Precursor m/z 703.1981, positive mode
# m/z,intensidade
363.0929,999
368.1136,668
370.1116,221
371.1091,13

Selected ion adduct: [2M+Na]+. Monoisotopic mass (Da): 340.1035. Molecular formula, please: C16H15F3N2O3. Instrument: Bruker timsTOF Pro 2. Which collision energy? 20 eV. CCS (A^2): 259.7.
